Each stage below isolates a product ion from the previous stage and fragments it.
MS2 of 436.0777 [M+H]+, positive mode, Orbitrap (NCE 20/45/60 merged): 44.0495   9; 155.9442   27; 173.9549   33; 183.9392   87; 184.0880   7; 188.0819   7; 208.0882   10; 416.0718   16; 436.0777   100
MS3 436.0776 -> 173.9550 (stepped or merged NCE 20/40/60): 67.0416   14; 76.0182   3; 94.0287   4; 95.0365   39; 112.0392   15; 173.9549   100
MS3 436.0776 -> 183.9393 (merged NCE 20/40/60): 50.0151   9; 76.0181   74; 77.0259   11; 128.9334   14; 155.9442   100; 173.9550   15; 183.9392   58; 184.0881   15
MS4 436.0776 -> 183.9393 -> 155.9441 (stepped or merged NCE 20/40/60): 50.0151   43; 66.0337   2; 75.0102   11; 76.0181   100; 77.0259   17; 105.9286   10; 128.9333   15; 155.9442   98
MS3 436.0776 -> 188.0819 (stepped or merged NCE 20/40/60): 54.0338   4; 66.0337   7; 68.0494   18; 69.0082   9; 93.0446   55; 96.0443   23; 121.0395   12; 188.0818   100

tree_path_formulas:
C18H20BrFN5O2+ -(C12H17FN4O)-> C6H3BrNO+ -(CO)-> C5H3BrN+
C18H20BrFN5O2+ -(C8H10BrFN2O)-> C10H10N3O+
What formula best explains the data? C18H19BrFN5O2
Which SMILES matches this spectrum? CCc1nc(N2CC3CN(C(=O)c4cncc(Br)c4)CC3C2)[nH]c(=O)c1F
